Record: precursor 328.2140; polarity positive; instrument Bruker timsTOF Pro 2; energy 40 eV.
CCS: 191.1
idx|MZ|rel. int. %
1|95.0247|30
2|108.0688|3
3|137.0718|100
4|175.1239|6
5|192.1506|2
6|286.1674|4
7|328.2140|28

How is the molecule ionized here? [M+H]+. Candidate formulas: C10H27ClFN9 (+1.6 ppm), C18H25N5O (+2.5 ppm), C12H27F2N5O3 (-4.5 ppm), C14H31ClFN3O2 (-6.6 ppm); 17 CHNOPSFCl formulas within 10 ppm. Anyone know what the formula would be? C18H25N5O. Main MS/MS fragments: 175.1239 C11H15N2+, 137.0718 C7H9N2O+, 95.0247 C4H3N2O+. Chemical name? 1-propyl-N-{[1-(pyridin-4-yl)piperidin-4-yl]methyl}-1H-pyrazole-4-carboxamide. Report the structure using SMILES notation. c1cc(N2CCC(CNC(=O)c3cnn(CCC)c3)CC2)ccn1.
